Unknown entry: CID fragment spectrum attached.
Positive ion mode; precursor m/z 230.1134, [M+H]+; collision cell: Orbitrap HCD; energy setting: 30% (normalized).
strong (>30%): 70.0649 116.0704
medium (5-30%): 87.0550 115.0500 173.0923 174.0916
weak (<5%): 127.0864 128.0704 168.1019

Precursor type [M+H]+; M(neutral) = 230.1134 - 1.0073 = 229.1061 Da.
Note: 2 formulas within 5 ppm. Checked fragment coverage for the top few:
C7H17F2N3OS +0.4 ppm, 33%
C9H15N3O4 -0.6 ppm, 97%
m/z 116.0704 fits C5H10NO2+ from C9H15N3O4 but has no sub-formula in C7H17F2N3OS.
Top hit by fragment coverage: C9H15N3O4 [-0.6 ppm, RDBE 4]
Top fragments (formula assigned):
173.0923 C7H13N2O3+, loss of C2H3NO
116.0704 C5H10NO2+, loss of C4H6N2O2
115.0500 C4H7N2O2+, loss of C5H9NO2
87.0550 C3H7N2O+, loss of C6H9NO3
70.0649 C4H8N+, loss of C5H8N2O4; pyrrolinium (proline/pyrrolidine immonium)
Fragments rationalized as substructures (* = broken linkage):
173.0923 *NCC(=O)N1CCCC1C(=O)O
116.0704 *N1CCCC1C(=O)O
115.0500 *C(=O)CNC(=O)CN
87.0550 *CNC(=O)CN
Compound: H-Gly-Gly-Pro-OH. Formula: C9H15N3O4. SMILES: C(=O)(CNC(=O)CN)N1CCCC1C(=O)O.
Which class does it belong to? Amino acids, peptides, and analogues
